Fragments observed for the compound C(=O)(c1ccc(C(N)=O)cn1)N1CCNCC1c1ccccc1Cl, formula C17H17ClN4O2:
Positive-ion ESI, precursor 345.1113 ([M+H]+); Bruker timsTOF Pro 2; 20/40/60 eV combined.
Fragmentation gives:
(78.0344 11%)(C5H4N+) (105.0452 4%)(C6H5N2+) (121.0399 35%)(C6H5N2O+)
(125.0158 2%)(C7H6Cl+) (130.0653 3%)(C9H8N+) (139.0504 3%)
(148.0508 39%)(C7H6N3O+) (149.0387 14%) (180.0576 2%)(C10H11ClN+)
(192.0770 100%)(C9H10N3O2+) (327.1009 8%)(C17H16ClN4O+) (345.1120 30%)(C17H18ClN4O2+)
CCS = 181.9
